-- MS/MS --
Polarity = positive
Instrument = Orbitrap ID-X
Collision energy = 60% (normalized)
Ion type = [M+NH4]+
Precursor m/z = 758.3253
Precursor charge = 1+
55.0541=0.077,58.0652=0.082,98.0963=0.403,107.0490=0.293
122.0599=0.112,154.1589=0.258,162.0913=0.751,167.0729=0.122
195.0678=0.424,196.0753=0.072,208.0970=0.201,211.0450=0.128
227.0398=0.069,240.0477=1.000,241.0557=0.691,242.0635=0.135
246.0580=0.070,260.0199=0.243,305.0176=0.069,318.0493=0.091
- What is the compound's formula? C37H48N4O8S2
- Annotate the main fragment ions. 240.0477 C14H10NOS+; 162.0913 C10H12NO+; 154.1589 C10H20N+; 107.0490 C7H7O+; 98.0963 C6H12N+
- Which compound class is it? Carboxylic acids and derivatives / Amino acids, peptides, and analogues
- Connectivity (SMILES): CCCCC1(CCCC)CN(c2ccccc2)c2cc(SC)c(OCC(=O)NC(C(=O)NC(CC)C(=O)O)c3ccc(O)cc3)cc2S(=O)(=O)N1
- Library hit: Odevixibat
